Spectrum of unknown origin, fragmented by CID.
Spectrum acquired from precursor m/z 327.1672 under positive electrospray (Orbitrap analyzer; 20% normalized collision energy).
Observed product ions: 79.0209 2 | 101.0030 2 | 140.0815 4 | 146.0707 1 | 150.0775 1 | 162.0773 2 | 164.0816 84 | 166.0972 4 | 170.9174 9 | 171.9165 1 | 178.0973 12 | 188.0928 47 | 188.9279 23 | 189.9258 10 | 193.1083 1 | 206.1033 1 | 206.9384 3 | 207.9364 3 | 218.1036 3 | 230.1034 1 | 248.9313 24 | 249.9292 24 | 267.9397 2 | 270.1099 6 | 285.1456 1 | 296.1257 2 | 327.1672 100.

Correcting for [M+H]+, the parent compound comes out at 327.1672 - 1.0073 = 326.1599 Da.
There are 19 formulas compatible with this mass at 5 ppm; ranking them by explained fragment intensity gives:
C15H18N8O -1.3 ppm, 62%
C12H19FN8O2 -4.8 ppm, 60%
C10H18F4N8 +2.7 ppm, 42%
C14H22N4O5 +2.8 ppm, 42%
Going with C15H18N8O here - most fragments fit it, -1.3 ppm off, RDBE 11.
MS2 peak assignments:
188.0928 C9H10N5+, loss of C6H9N3O
178.0973 C9H12N3O+, loss of C6H7N5
166.0972 C8H12N3O+, loss of C7H7N5
164.0816 C8H10N3O+, loss of C7H9N5
140.0815 C6H10N3O+, loss of C9H9N5
Matched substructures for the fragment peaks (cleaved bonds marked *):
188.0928 *C1CN(c2ccc3nnc(C)n3n2)C1
178.0973 *CC(C*)N(C)c1nccn(C)c1=O
140.0815 *N(C)c1nccn(C)c1=O
Our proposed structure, Cc1nnc2ccc(N3CC(N(C)c4nccn(C)c4=O)C3)nn12, matches the formula C15H18N8O.
